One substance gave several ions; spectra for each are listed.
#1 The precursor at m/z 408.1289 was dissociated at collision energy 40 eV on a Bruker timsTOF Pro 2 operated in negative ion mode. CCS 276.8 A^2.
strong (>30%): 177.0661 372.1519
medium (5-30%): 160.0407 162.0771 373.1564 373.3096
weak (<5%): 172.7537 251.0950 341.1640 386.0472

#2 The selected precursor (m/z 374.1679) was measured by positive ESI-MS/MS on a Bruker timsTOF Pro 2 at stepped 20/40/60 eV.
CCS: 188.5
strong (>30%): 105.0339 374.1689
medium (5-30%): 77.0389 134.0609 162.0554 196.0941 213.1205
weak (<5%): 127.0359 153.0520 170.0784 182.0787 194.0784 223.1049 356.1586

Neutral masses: 373.1595 from 408.1289 as [M+Cl]-; 373.1606 from 374.1679 as [M+H]+.
1. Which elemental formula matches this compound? C20H21F2N3O2
2. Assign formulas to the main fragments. from the [M+Cl]- precursor, 372.1519 C20H20F2N3O2-, 177.0661 C9H9N2O2-, 162.0771 C9H10N2O-, 160.0407 C9H6NO2-
3. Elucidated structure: CN1CCC(NC(=O)CNC(=O)c2ccccc2)C1c1ccc(F)c(F)c1
